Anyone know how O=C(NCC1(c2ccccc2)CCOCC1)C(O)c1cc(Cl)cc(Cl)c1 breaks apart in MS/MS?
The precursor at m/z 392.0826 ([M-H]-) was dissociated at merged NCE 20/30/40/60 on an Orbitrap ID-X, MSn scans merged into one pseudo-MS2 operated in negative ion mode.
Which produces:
above 30% of base peak | 174.9719, 392.0822
5-30% | 85.0168, 138.9955, 246.1134
below 5% | 144.9615, 172.9561
